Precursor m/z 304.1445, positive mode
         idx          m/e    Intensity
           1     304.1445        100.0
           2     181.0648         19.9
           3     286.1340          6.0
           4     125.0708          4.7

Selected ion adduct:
[M+H]+
Formulas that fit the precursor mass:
C19H17N3O (+0.2 ppm), C11H18F5N3O (+0.7 ppm), C11H21N5O3S (+2.4 ppm), C10H23ClFN3O4 (+3.7 ppm), C14H17F4N3 (+4.5 ppm); 14 CHNOPSFCl formulas within 5 ppm
Neutral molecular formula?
C19H17N3O
Identify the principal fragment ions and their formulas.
286.1340 C19H16N3+; 181.0648 C13H9O+
Detected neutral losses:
H2O (water) to 286.1340
Elucidated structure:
Cc1cc(C)nc(NC(=O)c2ccc(-c3ccccc3)cc2)n1
Instrument:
Orbitrap ID-X
Which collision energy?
20% (normalized)
